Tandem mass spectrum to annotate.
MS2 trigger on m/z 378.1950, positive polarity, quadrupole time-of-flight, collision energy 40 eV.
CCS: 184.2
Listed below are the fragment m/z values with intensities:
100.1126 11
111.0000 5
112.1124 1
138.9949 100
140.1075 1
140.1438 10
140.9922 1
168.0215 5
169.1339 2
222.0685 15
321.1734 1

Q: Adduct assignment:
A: [M+H]+
Q: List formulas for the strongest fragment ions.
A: 222.0685 C12H13ClNO+, 168.0215 C8H7ClNO+, 140.1438 C9H18N+, 138.9949 C7H4ClO+, 111.0000 C6H4Cl+, 100.1126 C6H14N+
Q: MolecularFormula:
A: C20H28ClN3O2
Q: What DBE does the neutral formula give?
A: 8
Q: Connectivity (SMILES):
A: CCC1(CC)CNC(=O)C1NC1CCN(C(=O)c2ccccc2Cl)CC1
